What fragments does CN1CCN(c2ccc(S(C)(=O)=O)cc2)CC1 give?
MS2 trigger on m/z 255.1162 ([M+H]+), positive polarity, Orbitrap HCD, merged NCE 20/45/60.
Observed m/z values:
(42.0339,33) [C2H4N+]
(58.0651,359) [C3H8N+]
(70.0651,76) [C4H8N+]
(118.0651,188) [C8H8N+]
(119.0729,273) [C8H9N+]
(132.0808,29) [C9H10N+]
(151.0628,39)
(161.1073,23) [C10H13N2+]
(176.1309,33) [C11H16N2+]
(182.0272,28) [C8H8NO2S+]
(198.0584,142) [C9H12NO2S+]
(210.0585,39) [C10H12NO2S+]
(255.1161,999) [C12H19N2O2S+]
